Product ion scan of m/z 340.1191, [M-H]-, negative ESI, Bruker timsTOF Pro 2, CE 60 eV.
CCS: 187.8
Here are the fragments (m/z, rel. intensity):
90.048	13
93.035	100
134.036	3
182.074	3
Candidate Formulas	C19H19NO5 (+0.2 ppm), C7H19F4N7O2S (+2.0 ppm), C17H24FNOS2 (-5.7 ppm), C13H21F2NO7 (-6.5 ppm), C16H23NO5S (-9.7 ppm); 62 CHNOPSFCl formulas within 10 ppm
Formula	C19H19NO5
Smiles	OC(=O)C1COCCN1C(=O)c1ccc(COc2ccccc2)cc1
